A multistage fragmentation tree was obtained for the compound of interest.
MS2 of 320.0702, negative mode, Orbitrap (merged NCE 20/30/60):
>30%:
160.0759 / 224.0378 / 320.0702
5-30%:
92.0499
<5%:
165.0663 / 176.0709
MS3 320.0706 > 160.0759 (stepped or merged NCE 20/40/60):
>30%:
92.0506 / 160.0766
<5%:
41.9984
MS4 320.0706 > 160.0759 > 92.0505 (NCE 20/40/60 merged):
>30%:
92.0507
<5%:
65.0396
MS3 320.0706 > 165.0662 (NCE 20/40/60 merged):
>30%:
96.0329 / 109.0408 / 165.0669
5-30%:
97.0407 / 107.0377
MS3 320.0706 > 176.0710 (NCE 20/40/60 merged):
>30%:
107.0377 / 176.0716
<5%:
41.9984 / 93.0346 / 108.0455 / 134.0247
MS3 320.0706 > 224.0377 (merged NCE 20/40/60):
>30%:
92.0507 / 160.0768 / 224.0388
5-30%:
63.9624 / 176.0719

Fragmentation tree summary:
C14H14N3O4S- -(C4H4N2O3S)-> C10H10NO- -(C4H4O)-> C6H6N-
C14H14N3O4S- -(C4H4N2O)-> C10H10NO3S-
Adduct: [M-H]-
Formula: C14H15N3O4S
Smiles: O=S(=O)(Nc1cc(C)on1)c1ccc(NC(=O)C2CC2)cc1
